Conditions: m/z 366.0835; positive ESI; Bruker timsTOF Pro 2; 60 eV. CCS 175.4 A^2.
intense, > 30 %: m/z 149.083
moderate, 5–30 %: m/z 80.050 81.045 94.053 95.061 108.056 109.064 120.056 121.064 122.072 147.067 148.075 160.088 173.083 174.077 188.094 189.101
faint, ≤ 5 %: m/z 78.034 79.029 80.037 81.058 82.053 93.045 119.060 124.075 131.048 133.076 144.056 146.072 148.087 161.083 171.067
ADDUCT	[M+H]+
FORMULA	C15H13F2N5O2S
SMILES	Cc1ccc(-n2nc(C)cc2NS(=O)(=O)c2ccc(F)cc2F)nn1
NAME	2,4-difluoro-N-[3-methyl-1-(6-methylpyridazin-3-yl)-1H-pyrazol-5-yl]benzene-1-sulfonamide
